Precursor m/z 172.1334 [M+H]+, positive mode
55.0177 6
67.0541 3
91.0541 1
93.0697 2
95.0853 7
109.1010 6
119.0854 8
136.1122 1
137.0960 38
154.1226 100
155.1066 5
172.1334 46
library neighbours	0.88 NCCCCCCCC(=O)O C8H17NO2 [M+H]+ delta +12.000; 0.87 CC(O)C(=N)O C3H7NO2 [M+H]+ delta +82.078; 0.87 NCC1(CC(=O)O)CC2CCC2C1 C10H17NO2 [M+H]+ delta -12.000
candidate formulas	C9H17NO2 (+1.1 ppm)
formula	C9H17NO2
precursor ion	C9H18NO2+
rdbe	2
class	Organic acids and derivatives > Carboxylic acids and derivatives > Amino acids, peptides, and analogues
smiles	NCC1(CC(=O)O)CCCCC1
name	gabapentin
instrument	Orbitrap ID-X
collision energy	NCE 20
